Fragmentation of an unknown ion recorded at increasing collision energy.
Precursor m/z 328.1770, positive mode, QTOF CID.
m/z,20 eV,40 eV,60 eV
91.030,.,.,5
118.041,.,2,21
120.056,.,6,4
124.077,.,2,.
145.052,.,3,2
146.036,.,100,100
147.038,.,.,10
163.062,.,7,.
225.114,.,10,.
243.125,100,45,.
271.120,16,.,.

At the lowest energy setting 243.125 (C13H15N4O+) is the base peak; at the highest, 146.036 (C7H4N3O+) is.
{"adduct": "[M+H]+", "fragments": "271.120 C14H15N4O2+, 243.125 C13H15N4O+, 146.036 C7H4N3O+, 118.041 C6H4N3+", "formula": "C17H21N5O2", "smiles": "C1CCCCC1(NC(=O)c1cn2cccnc2n1)C(=O)NCC=C"}
